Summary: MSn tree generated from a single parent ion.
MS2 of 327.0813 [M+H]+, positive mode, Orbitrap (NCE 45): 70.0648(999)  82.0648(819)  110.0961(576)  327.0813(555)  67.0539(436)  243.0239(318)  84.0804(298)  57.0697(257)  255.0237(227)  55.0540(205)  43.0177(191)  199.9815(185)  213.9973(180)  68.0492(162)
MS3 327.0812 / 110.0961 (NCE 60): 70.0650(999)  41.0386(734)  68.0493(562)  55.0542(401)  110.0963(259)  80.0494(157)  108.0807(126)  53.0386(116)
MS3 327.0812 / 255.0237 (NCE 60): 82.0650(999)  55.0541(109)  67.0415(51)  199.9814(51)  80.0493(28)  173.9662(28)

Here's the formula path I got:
C13H20BrN4O+, minus C6H8BrN3O gives C7H12N+
C13H20BrN4O+, minus C4H8O gives C9H12BrN4+
Which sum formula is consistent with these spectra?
C13H19BrN4O
Give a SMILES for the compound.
Brc1cnc(NC2CCN(C3CCOCC3)C2)nc1
